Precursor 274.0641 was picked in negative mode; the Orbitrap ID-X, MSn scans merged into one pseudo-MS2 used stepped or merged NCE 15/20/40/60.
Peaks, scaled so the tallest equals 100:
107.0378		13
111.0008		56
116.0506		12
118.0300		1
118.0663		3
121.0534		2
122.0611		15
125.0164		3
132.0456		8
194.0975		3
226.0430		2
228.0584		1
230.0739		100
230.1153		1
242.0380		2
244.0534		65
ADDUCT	[M-H]-
NEUTRAL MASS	275.0713
PRECURSOR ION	C15H13ClNO2-
FRAGMENTS	244.0534 C14H11ClNO-, 230.0739 C14H13ClN-, 132.0456 C8H6NO-, 122.0611 C7H8NO-, 116.0506 C8H6N-, 111.0008 C6H4Cl-
FORMULA	C15H14ClNO2
SMILES	Cc1ccccc1NC(C(=O)O)c1ccc(Cl)cc1
